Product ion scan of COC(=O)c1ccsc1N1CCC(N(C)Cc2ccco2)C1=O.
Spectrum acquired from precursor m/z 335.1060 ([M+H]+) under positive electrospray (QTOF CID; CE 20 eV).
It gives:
81.0347:100[C5H5O+] 138.0015:20[C6H4NOS+] 138.0921:32[C8H12NO+] 150.0920:11[C9H12NO+] 170.0280:66[C7H8NO2S+] 221.0390:40[C10H9N2O2S+] 250.0541:14[C12H12NO3S+] 255.0810:19[C11H15N2O3S+] 267.0806:49[C12H15N2O3S+] 303.0802:22[C15H15N2O3S+] 307.1120:42[C15H19N2O3S+] 335.1067:100[C16H19N2O4S+]
Ion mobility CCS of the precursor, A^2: 172.0
